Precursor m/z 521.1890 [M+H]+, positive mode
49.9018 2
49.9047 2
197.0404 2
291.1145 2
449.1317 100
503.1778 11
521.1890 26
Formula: C26H27F3N2O6
Groups: amide, alcohol, benzene ring, indole, aryl fluoride
Smiles: CC(C)(CO)c1cc2cc(NC(=O)C3(c4ccc5c(c4)OC(F)(F)O5)CC3)c(F)cc2n1CC(O)CO
Name: Tezacaftor
Instrument: Orbitrap ID-X
Collision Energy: NCE 20%
